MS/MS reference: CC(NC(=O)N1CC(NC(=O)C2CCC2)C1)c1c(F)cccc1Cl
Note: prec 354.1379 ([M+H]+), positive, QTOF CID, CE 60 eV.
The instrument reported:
# intense (> 30 %)
101.0390, 102.0466, 121.0450, 137.0157, 153.0664, 157.0218
# moderate (5–30 %)
74.0607, 75.0234, 80.0495, 99.0557, 100.0759, 110.0601, 127.0868, 129.0456, 155.1183, 181.0977
